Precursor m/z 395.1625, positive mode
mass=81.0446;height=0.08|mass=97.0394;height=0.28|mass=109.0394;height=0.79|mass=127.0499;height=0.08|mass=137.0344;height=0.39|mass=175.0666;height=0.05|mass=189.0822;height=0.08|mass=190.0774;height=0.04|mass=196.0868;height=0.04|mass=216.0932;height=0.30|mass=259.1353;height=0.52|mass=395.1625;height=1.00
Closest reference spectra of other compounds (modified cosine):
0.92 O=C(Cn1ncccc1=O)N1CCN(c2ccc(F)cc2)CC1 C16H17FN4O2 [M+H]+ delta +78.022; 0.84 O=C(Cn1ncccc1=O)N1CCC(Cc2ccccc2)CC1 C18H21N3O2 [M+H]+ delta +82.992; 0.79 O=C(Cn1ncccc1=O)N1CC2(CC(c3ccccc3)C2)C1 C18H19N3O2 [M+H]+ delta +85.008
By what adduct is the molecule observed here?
[M+H]+
Formula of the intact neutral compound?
C20H19FN6O2
What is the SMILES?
O=C(Cn1ncccc1=O)N1CCN(c2ncnc(-c3ccccc3)c2F)CC1
MS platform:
Orbitrap ID-X, MSn scans merged into one pseudo-MS2
Which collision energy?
merged NCE 15/20/30/40/60
